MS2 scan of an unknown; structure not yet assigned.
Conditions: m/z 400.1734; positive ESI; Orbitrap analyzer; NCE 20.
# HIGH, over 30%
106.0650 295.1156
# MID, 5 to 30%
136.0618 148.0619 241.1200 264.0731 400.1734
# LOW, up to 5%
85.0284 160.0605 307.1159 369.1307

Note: [M+H]+ assumed; M = 400.1734 - 1.0073 = 399.1661 Da.
Formula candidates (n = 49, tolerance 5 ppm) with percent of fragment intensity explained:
C18H21N7O4 +1.6 ppm, 100%
C16H23F2N7OS +2.1 ppm, 99%
C21H20F3N5 -2.4 ppm, 98%
C16H26N5O5P -2.6 ppm, 100%
C17H26ClN5O4 -3.0 ppm, 94%
Equal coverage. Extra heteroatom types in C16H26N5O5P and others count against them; C18H21N7O4 stands (+1.6 ppm, RDBE 12).
Main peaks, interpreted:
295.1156 C11H15N6O4+, loss of C7H7N
264.0731 C10H10N5O4+, loss of C8H12N2
241.1200 C12H13N6+, loss of C6H9NO4
148.0619 C6H6N5+, loss of C12H16N2O4
136.0618 C5H6N5+, loss of C13H16N2O4; protonated adenine
106.0650 C7H8N+, loss of C11H14N6O4
Rough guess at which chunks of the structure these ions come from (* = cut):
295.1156 *Nc1ncnc2c1ncn2C1OC(C(=O)NC)C(O)C1O
241.1200 *n1cnc2c(NCc3ccc(N)cc3)ncnc21
148.0619 *CNc1ncnc2c1ncn2*
136.0618 *Nc1ncnc2c1ncn2*
Assigned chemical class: Nucleosides, nucleotides, and analogues > Purine nucleosides
Compound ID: Ab-meca; molecular formula C18H21N7O4; SMILES CNC(=O)C1OC(n2cnc3c(NCc4ccc(N)cc4)ncnc32)C(O)C1O
Closely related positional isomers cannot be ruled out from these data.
